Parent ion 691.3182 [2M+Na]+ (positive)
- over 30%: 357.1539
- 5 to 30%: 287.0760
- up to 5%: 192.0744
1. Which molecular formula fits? C16H22N4O4
2. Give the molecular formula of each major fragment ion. 357.1539 C16H22N4NaO4+
3. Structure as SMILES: CCC(CC)c1cc(C(=O)N2CCOCC2c2nnc(C)o2)on1
4. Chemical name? 3-(5-methyl-1,3,4-oxadiazol-2-yl)-4-[3-(pentan-3-yl)-1,2-oxazole-5-carbonyl]morpholine
5. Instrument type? Bruker timsTOF Pro 2
6. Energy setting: 40 eV
7. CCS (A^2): 259.2
